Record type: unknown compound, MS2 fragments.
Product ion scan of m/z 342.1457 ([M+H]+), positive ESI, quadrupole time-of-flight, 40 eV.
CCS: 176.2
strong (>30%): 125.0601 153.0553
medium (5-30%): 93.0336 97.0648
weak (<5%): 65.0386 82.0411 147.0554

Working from [M+H]+: M = 342.1457 - 1.0073 = 341.1384 Da.
Note: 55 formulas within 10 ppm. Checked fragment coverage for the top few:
C11H19N9O2S +0.5 ppm, 100%
C15H20FN3O5 -0.8 ppm, 100%
C18H19N3O4 +2.5 ppm, 100%
Fragment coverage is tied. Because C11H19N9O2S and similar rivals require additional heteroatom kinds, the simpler C18H19N3O4 is chosen (+2.5 ppm; RDBE 11).
Fragment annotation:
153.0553 C8H9O3+, loss of C10H11N3O
125.0601 C7H9O2+, loss of C11H11N3O2
97.0648 C6H9O+, loss of C12H11N3O3
93.0336 C6H5O+, loss of C12H15N3O3
Fragment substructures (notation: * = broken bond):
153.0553 *Cc1cc(C)c(C(=O)OC)o1
125.0601 *Cc1cc(C)c(C(*)=O)o1
97.0648 *Cc1cc(C)c(*)o1
93.0336 *Cc1cc(C)c(*)o1
Solution: methyl 3-methyl-5-({methyl[(4-oxo-3,4-dihydroquinazolin-2-yl)methyl]amino}methyl)furan-2-carboxylate (C18H19N3O4), SMILES COC(=O)c1oc(CN(C)Cc2nc3ccccc3c(=O)[nH]2)cc1C.
